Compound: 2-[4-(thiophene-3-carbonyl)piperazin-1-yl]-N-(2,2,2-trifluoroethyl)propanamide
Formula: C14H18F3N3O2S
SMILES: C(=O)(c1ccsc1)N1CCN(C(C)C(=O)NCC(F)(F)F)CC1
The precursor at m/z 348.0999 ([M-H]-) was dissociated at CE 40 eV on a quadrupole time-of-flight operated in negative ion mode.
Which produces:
moz = [82.996, 96.045, 107.061, 126.001, 135.056, 152.016, 175.069, 288.082];
ab = [83, 40, 50, 56, 100, 34, 64, 26];
CCS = 180.1
